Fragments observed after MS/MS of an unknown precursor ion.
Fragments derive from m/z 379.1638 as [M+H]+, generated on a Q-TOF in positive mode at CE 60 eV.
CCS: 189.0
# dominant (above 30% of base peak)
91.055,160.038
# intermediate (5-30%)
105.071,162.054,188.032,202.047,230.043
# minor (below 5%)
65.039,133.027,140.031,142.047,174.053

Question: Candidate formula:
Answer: C20H21F3N2O2
Question: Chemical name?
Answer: 3-acetamido-N-(2-methyl-2-phenylpropyl)-5-(trifluoromethyl)benzamide
Question: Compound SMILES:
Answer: CC(=O)Nc1cc(C(=O)NCC(C)(C)c2ccccc2)cc(C(F)(F)F)c1
